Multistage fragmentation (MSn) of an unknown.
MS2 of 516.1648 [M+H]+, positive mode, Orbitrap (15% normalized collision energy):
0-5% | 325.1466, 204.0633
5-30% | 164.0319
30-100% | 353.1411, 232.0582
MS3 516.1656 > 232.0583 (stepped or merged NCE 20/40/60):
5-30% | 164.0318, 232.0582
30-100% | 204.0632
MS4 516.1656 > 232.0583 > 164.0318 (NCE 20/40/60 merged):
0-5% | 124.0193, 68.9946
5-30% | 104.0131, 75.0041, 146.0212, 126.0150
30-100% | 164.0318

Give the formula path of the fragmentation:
C27H26ClF3N3O2+ -(C17H17ClN2)-> C10H9F3NO2+ -(C4H4O)-> C6H5F3NO+
Molecular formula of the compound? C27H25ClF3N3O2. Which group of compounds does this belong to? Phenylpropanoids and polyketides / Stilbenes. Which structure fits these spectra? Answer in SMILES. CC(NC(=O)C(C)(C)Oc1ccc(C(F)(F)F)cn1)C(Cc1ccc(Cl)cc1)c1cccc(C#N)c1.
